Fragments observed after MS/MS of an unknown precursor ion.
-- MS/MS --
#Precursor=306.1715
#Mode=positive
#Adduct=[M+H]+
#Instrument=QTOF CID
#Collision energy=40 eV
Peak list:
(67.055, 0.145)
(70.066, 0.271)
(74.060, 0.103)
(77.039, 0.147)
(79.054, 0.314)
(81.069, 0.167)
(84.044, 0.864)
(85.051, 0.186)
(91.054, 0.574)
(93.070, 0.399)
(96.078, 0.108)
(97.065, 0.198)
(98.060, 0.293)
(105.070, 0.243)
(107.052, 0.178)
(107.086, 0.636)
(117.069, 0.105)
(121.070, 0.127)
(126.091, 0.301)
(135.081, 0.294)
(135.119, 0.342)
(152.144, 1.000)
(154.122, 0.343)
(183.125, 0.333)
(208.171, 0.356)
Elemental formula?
C17H23NO4
Propose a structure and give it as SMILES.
C1N(C(=O)C(C)Oc2cccc(CO)c2)CC12CCCOC2
